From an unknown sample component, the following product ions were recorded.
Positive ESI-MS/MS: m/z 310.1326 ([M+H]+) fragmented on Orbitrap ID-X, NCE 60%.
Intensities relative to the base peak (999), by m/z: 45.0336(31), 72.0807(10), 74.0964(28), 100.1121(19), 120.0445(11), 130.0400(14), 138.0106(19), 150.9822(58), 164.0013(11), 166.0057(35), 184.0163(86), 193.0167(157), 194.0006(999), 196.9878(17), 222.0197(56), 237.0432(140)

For [M+H]+ the neutral molecule weighs 310.1326 - 1.0073 = 309.1253.
5 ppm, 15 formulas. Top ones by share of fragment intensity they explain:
C8H20ClN9S +0.8 ppm, 15%
C8H19F4N5OS +2.2 ppm, 89%
C12H23NO6S +2.3 ppm, 27%
C15H20ClN3O2 +3.0 ppm, 99%
C14H20N3O3P +3.5 ppm, 96%
Most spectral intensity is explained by C15H20ClN3O2; it sits at +3.0 ppm with RDBE 7.
Here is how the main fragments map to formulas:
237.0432 C11H10ClN2O2+, loss of diethylamine (C4H11N)
194.0006 C9H5ClNO2+, loss of C6H16N2
193.0167 C9H6ClN2O+, loss of C6H15NO
184.0163 C8H7ClNO2+, loss of C7H14N2
150.9822 C7H2ClNO+, loss of C8H19N2O
Correct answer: CCN(CC)CCNC(=O)c1cc(C#N)c(Cl)cc1OC with formula C15H20ClN3O2
